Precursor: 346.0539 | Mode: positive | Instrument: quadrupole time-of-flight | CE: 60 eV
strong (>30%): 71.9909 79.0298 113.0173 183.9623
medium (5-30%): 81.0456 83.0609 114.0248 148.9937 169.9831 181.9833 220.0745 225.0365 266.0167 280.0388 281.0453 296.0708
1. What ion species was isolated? [M+H]+
2. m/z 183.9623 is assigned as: C7H3ClNOS+
3. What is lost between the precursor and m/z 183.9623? C8H10N4
4. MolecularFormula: C15H12ClN5OS
5. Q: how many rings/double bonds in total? 12
6. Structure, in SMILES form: Cn1ccnc1Sc1ccc(Cl)cc1NC(=O)c1cnccn1
7. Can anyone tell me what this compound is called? N-{5-chloro-2-[(1-methyl-1H-imidazol-2-yl)sulfanyl]phenyl}pyrazine-2-carboxamide
